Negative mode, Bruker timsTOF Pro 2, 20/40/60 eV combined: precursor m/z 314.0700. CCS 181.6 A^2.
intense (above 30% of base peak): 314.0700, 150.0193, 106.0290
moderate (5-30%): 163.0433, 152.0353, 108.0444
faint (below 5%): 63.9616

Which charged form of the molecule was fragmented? [M-H]-. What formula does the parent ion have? C13H16NO6S-. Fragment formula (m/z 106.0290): C6H4NO-. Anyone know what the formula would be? C13H17NO6S. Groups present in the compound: carboxylic acid, phenol, aniline nitrogen, sulfonamide, benzene ring. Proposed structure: O=C(O)c1ccc(NS(=O)(=O)CC2CCCCO2)c(O)c1.
